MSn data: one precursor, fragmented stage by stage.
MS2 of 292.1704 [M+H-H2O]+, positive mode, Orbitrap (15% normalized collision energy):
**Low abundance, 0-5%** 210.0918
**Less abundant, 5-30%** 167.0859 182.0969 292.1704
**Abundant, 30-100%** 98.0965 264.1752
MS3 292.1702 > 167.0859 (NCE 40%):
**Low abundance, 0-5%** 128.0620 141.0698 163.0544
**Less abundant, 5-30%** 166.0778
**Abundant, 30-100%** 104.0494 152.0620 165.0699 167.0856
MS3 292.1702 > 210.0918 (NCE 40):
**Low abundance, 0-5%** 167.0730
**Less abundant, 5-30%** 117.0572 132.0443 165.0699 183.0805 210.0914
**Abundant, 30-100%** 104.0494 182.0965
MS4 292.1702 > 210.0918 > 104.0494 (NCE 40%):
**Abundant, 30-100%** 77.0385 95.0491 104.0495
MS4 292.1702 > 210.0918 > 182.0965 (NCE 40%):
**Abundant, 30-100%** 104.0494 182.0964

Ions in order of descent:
C20H22NO+ -(C7H11NO)-> C13H11+
C20H22NO+ -(C6H10)-> C14H12NO+ -(C7H6O)-> C7H6N+
C20H22NO+ -(C6H10)-> C14H12NO+ -(CO)-> C13H12N+
{"formula": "C20H23NO2", "smiles": "O=C(NC1CCCCC1)C(O)(c1ccccc1)c1ccccc1", "name": "Benzenamine, N-cyclohexyl-alpha-hydroxy-alpha-phenyl-"}
